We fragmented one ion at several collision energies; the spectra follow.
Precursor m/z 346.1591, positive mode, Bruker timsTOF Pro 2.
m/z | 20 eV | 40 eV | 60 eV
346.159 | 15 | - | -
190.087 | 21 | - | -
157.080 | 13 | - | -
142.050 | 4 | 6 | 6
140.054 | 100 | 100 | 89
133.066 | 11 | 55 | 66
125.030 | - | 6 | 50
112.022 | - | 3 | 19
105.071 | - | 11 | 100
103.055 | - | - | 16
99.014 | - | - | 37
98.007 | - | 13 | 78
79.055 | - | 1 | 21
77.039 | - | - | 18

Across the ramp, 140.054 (C7H10NS+) is the base peak at the low end and 105.071 (C8H9+) at the high end.
Selected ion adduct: [M+H]+. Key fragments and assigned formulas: 190.087 C11H12NO2+, 157.080 C7H13N2S+, 140.054 C7H10NS+, 133.066 C9H9O+, 125.030 C6H7NS+, 112.022 C5H6NS+, 105.071 C8H9+, 103.055 C8H7+. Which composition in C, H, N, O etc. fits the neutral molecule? C18H23N3O2S. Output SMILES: CCC(C)(NC(=O)CNC(=O)c1cc(C)cc(C)c1)c1nccs1.
